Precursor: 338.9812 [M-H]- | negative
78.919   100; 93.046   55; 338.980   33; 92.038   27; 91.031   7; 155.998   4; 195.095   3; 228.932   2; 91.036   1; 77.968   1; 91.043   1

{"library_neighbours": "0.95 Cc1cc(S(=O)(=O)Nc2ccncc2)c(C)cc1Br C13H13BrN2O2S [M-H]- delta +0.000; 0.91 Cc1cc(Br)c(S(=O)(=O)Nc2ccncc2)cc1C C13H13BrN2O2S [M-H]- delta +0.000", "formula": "C13H13BrN2O2S", "diagnostic_ions": "78.919 = bromide", "smiles": "Cc1cc(C)c(S(=O)(=O)Nc2cccnc2)cc1Br", "instrument": "Bruker timsTOF Pro 2", "collision_energy": "40 eV", "ccs": "165.1"}
